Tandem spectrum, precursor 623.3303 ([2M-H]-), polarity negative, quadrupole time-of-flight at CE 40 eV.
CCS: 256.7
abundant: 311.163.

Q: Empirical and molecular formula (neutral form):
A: C15H24N2O5
Q: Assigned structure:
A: COCCN1CC(C(=O)NC2CCC(C(=O)O)CC2)CC1=O
